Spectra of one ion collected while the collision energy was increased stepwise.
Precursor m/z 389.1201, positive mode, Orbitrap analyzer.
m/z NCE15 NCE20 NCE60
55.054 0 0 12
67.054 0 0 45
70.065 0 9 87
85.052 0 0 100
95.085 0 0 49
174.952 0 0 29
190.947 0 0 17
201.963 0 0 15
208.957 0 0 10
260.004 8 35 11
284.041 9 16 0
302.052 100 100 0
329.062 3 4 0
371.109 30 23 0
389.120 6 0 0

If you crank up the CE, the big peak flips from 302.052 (C12H16NO4S2+) to 85.052 (C4H7NO+).
ADDUCT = [M+H]+
FORMULA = C16H24N2O5S2
SMILES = CC(O)CC1CCCN1C(=O)c1sccc1S(=O)(=O)N1CCOCC1
